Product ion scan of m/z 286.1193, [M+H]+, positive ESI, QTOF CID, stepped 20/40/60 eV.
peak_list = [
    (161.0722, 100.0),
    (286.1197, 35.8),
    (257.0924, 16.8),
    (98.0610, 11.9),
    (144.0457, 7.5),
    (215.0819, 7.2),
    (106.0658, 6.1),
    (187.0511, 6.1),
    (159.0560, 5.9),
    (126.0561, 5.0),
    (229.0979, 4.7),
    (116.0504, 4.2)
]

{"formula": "C15H15N3O3", "smiles": "C1NC(=O)CCC1C(=O)Nc1cccc(-c2ncco2)c1"}
